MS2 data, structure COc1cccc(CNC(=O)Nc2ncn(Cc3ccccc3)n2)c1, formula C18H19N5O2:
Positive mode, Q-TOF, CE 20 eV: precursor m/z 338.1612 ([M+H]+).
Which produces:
[91.0545, 11]
[121.0652, 100]
[175.0978, 7]
[211.1125, 3]
[295.1554, 47]
[321.1342, 3]
[338.1610, 36]
Ion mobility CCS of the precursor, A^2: 187.7
